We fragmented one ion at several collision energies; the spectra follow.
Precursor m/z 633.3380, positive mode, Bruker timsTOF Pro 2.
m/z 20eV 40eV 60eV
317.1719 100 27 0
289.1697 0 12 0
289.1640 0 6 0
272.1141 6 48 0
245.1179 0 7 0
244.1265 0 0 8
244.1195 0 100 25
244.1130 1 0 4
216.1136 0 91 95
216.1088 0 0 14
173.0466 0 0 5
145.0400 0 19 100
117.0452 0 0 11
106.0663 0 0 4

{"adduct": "[2M+H]+", "fragments": "317.1719 C15H21N6O2+, 272.1141 C13H14N5O2+, 244.1195 C12H14N5O+, 216.1136 C12H14N3O+", "formula": "C15H20N6O2", "smiles": "O=C(NCC)C(NC(=O)c1cncc(-n2ccnn2)c1)C(C)C"}
